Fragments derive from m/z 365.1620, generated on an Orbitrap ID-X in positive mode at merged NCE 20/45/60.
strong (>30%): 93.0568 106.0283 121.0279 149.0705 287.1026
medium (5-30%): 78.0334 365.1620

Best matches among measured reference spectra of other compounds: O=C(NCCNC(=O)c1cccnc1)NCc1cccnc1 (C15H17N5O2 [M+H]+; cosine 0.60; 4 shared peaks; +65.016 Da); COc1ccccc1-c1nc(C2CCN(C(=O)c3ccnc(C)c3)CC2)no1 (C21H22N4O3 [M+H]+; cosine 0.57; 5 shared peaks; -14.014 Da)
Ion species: [M+Na]+
Uncharged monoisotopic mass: 342.1726
Formula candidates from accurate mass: C16H32Cl2O3 (-0.2 ppm), C15H26N4O3S (+0.6 ppm), C20H23FN2O2 (-4.6 ppm); 23 CHNOPSFCl formulas within 5 ppm
Provide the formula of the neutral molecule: C15H26N4O3S
Formula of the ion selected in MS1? C15H26N4NaO3S+
Major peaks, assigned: 106.0283 C6H4NO+; 93.0568 C6H7N+; 78.0334 C5H4N+
Precursor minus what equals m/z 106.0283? C9H22N3NaO2S
Structure, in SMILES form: CCn1cc(S(=O)(=O)N2CCCN(C(=O)C(C)C)CC2)nc1C
